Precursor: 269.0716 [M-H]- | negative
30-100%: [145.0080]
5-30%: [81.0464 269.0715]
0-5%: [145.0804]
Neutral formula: C10H14N4O3S. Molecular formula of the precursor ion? C10H13N4O3S-. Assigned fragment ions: 145.0080 C4H5N2O2S-, 81.0464 C4H5N2-. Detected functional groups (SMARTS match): sulfonamide, pyrazole. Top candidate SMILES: CC(C)c1cc(NS(=O)(=O)c2cnn(C)c2)no1. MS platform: Bruker timsTOF Pro 2. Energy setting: 20 eV. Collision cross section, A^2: 163.8.
